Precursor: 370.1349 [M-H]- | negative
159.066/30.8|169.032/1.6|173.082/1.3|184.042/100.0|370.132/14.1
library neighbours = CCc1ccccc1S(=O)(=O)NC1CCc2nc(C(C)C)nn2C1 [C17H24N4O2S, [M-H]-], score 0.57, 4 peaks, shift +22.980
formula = C18H21N5O2S
precursor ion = C18H20N5O2S-
fragments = 184.042 C6H8N4OS-
smiles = Cc1ccc(C)c(S(=O)(=O)NCCNc2ccc(-n3cccc3)nn2)c1
instrument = Orbitrap ID-X
collision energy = 30% (normalized)
